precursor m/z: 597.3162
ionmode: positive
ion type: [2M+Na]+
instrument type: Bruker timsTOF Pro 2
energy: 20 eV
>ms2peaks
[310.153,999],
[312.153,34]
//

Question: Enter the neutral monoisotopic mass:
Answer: 287.1634
Question: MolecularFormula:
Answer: C16H21N3O2
Question: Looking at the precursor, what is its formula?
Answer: C32H42N6NaO4+
